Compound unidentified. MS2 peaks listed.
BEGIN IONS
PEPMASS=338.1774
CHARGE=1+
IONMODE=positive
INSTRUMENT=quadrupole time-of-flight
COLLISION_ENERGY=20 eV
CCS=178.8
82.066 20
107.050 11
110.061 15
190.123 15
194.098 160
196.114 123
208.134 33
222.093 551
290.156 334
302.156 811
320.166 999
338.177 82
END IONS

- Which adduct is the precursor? [M+H]+
- What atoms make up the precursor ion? C18H25FNO4+
- So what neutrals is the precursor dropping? H2O (water) to 320.166; H4O2 (two waters) to 302.156
- Which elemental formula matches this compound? C18H24FNO4
- Rings/DBs: 7
- Elucidated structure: O=C(CC1(O)CCOCC1)N1CCCC1COc1ccc(F)cc1
